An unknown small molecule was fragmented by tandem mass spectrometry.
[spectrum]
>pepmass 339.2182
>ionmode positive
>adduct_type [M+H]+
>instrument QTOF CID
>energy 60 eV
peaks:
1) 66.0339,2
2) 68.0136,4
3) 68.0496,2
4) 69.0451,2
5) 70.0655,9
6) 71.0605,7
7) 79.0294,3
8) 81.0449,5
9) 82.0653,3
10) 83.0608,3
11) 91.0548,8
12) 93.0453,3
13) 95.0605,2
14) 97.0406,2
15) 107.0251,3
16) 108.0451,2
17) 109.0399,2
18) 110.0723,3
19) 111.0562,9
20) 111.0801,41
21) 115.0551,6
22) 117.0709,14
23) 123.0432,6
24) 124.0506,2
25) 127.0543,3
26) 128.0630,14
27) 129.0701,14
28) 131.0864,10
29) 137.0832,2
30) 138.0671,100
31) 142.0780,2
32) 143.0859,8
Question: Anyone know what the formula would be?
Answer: C20H26N4O
Question: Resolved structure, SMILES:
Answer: Cc1nn(C)c(N)c1C(=O)N1CCCC1C1CCCc2ccccc21
